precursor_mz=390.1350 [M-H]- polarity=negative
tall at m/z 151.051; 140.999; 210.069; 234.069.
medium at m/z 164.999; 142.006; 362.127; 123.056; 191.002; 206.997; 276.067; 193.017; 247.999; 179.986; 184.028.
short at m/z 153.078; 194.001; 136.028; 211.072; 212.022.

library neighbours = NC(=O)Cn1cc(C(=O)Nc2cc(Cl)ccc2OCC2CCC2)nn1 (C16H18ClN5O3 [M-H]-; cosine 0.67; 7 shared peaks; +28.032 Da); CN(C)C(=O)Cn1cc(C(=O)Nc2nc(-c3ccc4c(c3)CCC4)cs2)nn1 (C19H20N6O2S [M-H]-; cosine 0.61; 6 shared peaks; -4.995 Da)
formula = C18H22ClN5O3
fragments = 210.069 C11H13ClNO-; 194.001 C9H5ClNO2-; 179.986 C8H3ClNO2-; 153.078 C6H9N4O-; 142.006 C6H5ClNO-
rdbe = 10
groups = amide; benzene ring; aryl chloride
smiles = CN(C)C(=O)Cn1cc(C(=O)Nc2cc(Cl)ccc2OCC2CCC2)nn1
instrument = Bruker timsTOF Pro 2
collision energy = stepped 20/40/60 eV
ccs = 198.6
